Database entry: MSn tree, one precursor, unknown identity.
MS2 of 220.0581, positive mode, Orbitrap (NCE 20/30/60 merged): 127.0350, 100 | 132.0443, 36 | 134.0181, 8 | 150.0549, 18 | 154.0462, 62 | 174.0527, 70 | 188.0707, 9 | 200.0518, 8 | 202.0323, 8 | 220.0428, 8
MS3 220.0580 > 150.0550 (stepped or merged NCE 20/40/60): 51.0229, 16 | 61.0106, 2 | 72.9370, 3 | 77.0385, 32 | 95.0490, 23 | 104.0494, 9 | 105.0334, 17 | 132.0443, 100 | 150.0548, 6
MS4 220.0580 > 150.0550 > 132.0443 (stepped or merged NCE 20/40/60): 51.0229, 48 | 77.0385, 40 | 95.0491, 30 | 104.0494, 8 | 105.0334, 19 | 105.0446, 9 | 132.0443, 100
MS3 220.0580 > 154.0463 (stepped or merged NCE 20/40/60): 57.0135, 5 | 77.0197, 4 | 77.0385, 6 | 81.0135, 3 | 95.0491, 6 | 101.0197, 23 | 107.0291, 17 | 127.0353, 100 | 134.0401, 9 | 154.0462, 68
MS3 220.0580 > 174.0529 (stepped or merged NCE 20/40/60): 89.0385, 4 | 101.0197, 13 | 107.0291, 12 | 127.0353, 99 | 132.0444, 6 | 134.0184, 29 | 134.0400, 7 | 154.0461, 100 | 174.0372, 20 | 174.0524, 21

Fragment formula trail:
C9H9F3NO2+ -(CHF3)-> C8H8NO2+ -(H2O)-> C8H6NO+
C9H9F3NO2+ -(CH3FO2)-> C8H6F2N+
C9H9F3NO2+ -(CH2O2)-> C8H7F3N+
1. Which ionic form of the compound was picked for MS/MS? [M+H]+
2. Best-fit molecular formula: C9H8F3NO2
3. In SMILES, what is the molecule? O=C(O)CNc1ccccc1C(F)(F)F
